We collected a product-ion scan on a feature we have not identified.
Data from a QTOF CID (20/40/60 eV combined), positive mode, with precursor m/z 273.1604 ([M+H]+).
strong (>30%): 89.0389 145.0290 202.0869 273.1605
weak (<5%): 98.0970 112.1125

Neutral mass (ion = [M+H]+): 273.1604 - 1.0073 = 272.1531 Da.
Tolerance 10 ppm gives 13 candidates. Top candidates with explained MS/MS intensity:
C9H20N8S -0.1 ppm, 19%
C8H22ClFN6O +1.3 ppm, 81%
C7H22FN6O2P +2.0 ppm, 83%
C16H20N2O2 +2.4 ppm, 100%
Fragments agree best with C16H20N2O2, which has 8 rings plus double bonds and a +2.4 ppm error.
What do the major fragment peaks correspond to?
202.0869 C12H12NO2+, loss of pyrrolidine (C4H9N)
145.0290 C9H5O2+, loss of C7H16N2
112.1125 C7H14N+, loss of C9H7NO2
89.0389 C7H5+, loss of C9H16N2O2
Likely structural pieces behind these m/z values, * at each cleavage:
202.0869 *C(C)CNC(=O)c1cc2ccccc2o1
145.0290 *C(=O)c1cc2ccccc2o1
112.1125 *CC(C)N1CCCC1
Pretty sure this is N-[2-(pyrrolidin-1-yl)propyl]-1-benzofuran-2-carboxamide, C16H20N2O2, SMILES C1CCN(C(C)CNC(=O)c2cc3ccccc3o2)C1.
